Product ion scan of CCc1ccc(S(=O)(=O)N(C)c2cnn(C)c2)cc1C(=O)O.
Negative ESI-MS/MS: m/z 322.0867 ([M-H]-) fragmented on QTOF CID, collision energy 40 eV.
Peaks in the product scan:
63.9628 | 25 / 64.9714 | 23 / 76.0323 | 4 / 103.0558 | 13 / 104.0639 | 10
105.0709 | 14 / 110.0730 | 46 / 119.0504 | 7 / 139.9941 | 39 / 167.0172 | 100
169.0331 | 83 / 174.0332 | 14
Ion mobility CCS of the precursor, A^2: 169.4
